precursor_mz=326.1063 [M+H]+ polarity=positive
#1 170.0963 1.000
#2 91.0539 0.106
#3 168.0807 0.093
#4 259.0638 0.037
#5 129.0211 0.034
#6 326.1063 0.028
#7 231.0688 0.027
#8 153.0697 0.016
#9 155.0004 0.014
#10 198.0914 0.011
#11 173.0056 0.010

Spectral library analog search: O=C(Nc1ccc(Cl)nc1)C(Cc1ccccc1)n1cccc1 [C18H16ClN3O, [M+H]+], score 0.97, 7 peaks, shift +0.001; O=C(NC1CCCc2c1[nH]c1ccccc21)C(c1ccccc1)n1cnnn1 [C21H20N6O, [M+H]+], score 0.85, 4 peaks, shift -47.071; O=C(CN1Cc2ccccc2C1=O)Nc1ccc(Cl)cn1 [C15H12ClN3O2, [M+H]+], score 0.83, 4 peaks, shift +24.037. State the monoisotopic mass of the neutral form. 325.0982. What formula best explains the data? C18H16ClN3O. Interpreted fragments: 259.0638 C14H12ClN2O+; 170.0963 C12H12N+; 168.0807 C12H10N+; 129.0211 C5H6ClN2+; 91.0539 C7H7+. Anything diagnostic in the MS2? 91.0539 = benzyl/tropylium. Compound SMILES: O=C(Nc1ccc(Cl)cn1)C(Cc1ccccc1)n1cccc1. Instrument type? Orbitrap ID-X. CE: NCE 30.
